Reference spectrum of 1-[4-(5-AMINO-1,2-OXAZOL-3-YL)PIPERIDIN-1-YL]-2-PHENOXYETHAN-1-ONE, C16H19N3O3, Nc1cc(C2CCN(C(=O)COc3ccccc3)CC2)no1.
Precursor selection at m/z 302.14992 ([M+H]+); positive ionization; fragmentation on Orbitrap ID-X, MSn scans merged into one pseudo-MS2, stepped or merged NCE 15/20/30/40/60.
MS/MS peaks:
51.02289(58) C4H3+
77.03842(39) C6H5+
79.05394(66) C6H7+
84.08048(19) C5H10N+
95.04885(70) C6H7O+
105.04444(29) C6H5N2+
106.06489(25) C7H8N+
107.04881(100) C7H7O+
151.08638(40) C8H11N2O+
168.11300(43) C8H14N3O+
190.12250(22) C12H16NO+
274.15519(88) C15H20N3O2+
302.15006(52) C16H20N3O3+
